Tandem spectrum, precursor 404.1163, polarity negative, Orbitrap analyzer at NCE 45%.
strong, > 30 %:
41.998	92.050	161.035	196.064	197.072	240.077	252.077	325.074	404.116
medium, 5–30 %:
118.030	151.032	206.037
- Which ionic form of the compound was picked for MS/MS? [M-H]-
- Formula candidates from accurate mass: C21H16FN5O3 (-0.3 ppm), C23H20ClN3O2 (-2.0 ppm), C16H25ClFN5S2 (+2.9 ppm); 78 CHNOPSFCl formulas within 5 ppm
- What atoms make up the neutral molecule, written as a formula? C23H20ClN3O2
- PRECURSOR_FORMULA: C23H19ClN3O2-
- Assign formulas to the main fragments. 325.074 C18H14ClN2O2-; 252.077 C14H10N3O2-; 240.077 C13H10N3O2-; 92.050 C6H6N-; 41.998 CNO-
- m/z 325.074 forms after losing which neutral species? C5H5N
- Class-specific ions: 41.998 = cyanate
- Proposed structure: O=C(NCC1(c2ccc(Cl)cc2)CC1)c1ccc(NC(=O)c2ccncc2)cc1
